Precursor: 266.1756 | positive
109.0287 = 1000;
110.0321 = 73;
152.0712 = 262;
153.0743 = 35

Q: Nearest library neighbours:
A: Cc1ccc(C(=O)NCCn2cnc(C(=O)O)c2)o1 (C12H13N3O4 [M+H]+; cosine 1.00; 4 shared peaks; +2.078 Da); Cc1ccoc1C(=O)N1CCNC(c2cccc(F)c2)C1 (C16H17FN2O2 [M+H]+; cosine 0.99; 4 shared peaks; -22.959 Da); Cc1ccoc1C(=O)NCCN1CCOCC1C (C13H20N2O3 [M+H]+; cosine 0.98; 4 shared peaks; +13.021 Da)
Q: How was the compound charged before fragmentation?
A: [M+H]+
Q: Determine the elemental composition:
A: C15H23NO3
Q: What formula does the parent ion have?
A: C15H24NO3+
Q: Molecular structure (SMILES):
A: COCCN(C(=O)c1occc1C)C1CCC(C)C1
Q: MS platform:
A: Bruker timsTOF Pro 2
Q: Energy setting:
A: 40 eV
Q: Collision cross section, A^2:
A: 160.7
